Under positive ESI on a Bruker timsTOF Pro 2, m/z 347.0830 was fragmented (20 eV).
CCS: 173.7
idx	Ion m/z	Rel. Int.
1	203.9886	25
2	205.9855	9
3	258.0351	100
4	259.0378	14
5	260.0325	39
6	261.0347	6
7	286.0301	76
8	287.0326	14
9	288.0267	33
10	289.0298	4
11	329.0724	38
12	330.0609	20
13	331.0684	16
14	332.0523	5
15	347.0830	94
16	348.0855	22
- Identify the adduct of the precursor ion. [M+H]+
- Molecular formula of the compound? C14H19ClN2O4S
- Calculated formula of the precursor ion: C14H20ClN2O4S+
- Which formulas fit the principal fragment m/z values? 329.0724 C14H18ClN2O3S+, 286.0301 C12H13ClNO3S+, 258.0351 C11H13ClNO2S+, 203.9886 C7H7ClNO2S+
- Neutral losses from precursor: H2O (water) to 329.0724
- Candidate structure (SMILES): O=C(NCCO)C1CCN(S(=O)(=O)c2ccc(Cl)cc2)CC1
